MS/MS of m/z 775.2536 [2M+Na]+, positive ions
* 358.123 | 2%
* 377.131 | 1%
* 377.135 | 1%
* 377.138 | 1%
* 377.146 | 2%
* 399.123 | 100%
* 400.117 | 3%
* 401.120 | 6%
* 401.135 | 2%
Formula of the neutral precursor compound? C16H20N6O3S
Instrument: Bruker timsTOF Pro 2
Collision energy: 20 eV
Collision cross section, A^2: 273.2
